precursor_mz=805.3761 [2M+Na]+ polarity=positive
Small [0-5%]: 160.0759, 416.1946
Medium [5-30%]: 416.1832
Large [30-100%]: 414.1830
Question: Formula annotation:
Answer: C20H29N3O3S
Question: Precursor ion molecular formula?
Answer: C40H58N6NaO6S2+
Question: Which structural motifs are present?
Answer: amide, aniline nitrogen, sulfonamide, benzene ring, piperidine
Question: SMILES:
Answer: CN1CCc2ccc(C(=O)N3CCCC(S(=O)(=O)NC4CCCC4)C3)cc21
Question: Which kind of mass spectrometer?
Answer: Bruker timsTOF Pro 2
Question: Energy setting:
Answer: 20/40/60 eV combined
Question: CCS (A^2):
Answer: 279.9
